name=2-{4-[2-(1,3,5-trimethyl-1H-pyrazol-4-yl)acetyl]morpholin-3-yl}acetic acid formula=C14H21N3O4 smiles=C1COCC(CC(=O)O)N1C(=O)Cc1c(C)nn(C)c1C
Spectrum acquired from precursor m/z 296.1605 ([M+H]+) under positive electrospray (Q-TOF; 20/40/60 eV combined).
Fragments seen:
(123.0925,100) (296.1609,52) (151.0874,12) (82.0655,6) (146.0821,4) (86.0603,3) (169.0973,3)
